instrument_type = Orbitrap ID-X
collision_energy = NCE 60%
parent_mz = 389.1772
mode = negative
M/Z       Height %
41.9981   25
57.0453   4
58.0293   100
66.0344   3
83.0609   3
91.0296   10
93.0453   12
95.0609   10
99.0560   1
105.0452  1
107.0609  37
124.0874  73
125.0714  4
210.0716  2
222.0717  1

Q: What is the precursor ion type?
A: [M-H]-
Q: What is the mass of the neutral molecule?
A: 390.1856
Q: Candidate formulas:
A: C13H29F2N4O5P (+0.3 ppm), C23H23FN4O (-2.9 ppm), C14H26N6O7 (-4.7 ppm); 45 CHNOPSFCl formulas within 5 ppm
Q: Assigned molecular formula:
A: C23H23FN4O
Q: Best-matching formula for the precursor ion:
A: C23H22FN4O-
Q: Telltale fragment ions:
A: 41.9981 = cyanate
Q: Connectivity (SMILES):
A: Cn1cc(CCNC(=O)CCc2c(-c3ccccc3)[nH]c3ccc(F)cc23)cn1
Q: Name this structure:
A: 3-(5-fluoro-2-phenyl-1H-indol-3-yl)-N-[2-(1-methyl-1H-pyrazol-4-yl)ethyl]propanamide
